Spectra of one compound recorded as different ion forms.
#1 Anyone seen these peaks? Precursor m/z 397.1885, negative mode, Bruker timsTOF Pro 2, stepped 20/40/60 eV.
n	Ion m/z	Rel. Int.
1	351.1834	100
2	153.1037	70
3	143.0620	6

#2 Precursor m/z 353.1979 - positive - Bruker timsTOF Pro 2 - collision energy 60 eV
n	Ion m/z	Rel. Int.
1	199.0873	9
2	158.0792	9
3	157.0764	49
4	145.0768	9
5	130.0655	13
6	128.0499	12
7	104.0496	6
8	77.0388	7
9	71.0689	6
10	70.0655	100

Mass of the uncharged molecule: 352.1903 from 397.1885 as [M+HCOO]-, 352.1906 from 353.1979 as [M+H]+.
Question: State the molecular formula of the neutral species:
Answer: C20H24N4O2
Question: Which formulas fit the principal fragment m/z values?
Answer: from the [M+HCOO]- precursor, 351.1834 C20H23N4O2-; 153.1037 C8H13N2O-; 143.0620 C9H7N2-
Question: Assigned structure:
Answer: O=C(NC1CC1)C1CCCN1C(=O)CCc1cnn(-c2ccccc2)c1
